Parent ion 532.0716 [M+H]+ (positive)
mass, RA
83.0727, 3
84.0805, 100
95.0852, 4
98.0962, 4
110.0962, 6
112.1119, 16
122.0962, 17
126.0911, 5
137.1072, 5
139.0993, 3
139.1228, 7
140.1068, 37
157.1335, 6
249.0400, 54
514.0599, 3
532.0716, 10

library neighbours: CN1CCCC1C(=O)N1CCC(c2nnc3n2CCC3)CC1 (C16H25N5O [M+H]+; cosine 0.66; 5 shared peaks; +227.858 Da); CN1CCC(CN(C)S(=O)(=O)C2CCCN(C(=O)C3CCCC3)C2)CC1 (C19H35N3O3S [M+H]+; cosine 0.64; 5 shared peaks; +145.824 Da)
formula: C21H21F3IN3O2
class: Benzoic acids and derivatives
name: Cobimetinib
smiles: O=C(c1ccc(F)c(F)c1Nc1ccc(I)cc1F)N1CC(O)(C2CCCCN2)C1
instrument: Orbitrap ID-X
collision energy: NCE 20
